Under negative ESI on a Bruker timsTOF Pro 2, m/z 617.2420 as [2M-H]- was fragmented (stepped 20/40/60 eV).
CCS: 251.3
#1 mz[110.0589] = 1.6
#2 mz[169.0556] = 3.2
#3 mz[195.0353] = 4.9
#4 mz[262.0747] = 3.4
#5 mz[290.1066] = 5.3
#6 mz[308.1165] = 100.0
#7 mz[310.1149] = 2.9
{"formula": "C15H20ClN3O2", "precursor_ion": "C30H39Cl2N6O4-", "smiles": "CCNc1ccc(Cl)cc1NC(=O)C1CCCCC(=O)N1", "name": "N-[5-chloro-2-(ethylamino)phenyl]-7-oxoazepane-2-carboxamide"}
